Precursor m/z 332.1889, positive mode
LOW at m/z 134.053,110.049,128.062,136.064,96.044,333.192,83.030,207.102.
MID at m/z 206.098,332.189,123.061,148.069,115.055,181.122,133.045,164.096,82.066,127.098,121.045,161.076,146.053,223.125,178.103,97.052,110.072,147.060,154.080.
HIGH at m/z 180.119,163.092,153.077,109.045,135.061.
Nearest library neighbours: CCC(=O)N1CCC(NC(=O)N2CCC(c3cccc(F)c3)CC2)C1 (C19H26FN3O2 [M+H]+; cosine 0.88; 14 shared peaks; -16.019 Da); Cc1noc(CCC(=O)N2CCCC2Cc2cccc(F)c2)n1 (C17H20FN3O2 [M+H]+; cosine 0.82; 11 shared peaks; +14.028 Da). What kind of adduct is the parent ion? [M+H]+. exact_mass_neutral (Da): 331.1808. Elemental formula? C17H22FN5O. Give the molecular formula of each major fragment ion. 180.119 C11H15FN+; 163.092 C11H12F+; 153.077 C6H9N4O+. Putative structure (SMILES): CCn1cc(CNC(=O)N2CC(C)CC2c2cccc(F)c2)nn1. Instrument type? Bruker timsTOF Pro 2. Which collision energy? 20/40/60 eV combined. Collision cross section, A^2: 179.3.
